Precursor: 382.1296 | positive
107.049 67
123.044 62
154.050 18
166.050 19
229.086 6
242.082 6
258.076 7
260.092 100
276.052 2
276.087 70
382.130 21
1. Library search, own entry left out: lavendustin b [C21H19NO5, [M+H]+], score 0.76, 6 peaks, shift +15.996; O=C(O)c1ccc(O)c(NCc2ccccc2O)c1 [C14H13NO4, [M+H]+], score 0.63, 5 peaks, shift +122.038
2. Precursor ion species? [M+H]+
3. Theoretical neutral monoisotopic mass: 381.1212
4. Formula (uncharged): C21H19NO6
5. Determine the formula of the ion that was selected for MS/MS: C21H20NO6+
6. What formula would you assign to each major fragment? 276.087 C14H14NO5+, 260.092 C14H14NO4+, 258.076 C14H12NO4+, 242.082 C14H12NO3+, 166.050 C8H8NO3+, 154.050 C7H8NO3+, 123.044 C7H7O2+, 107.049 C7H7O+
7. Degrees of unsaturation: 13
8. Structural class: Benzene and substituted derivatives / Phenylmethylamines
9. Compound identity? Lavendustin A
10. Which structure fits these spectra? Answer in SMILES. O=C(O)c1cc(N(Cc2ccccc2O)Cc2cc(O)ccc2O)ccc1O
11. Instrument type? Orbitrap ID-X
12. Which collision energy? NCE 15
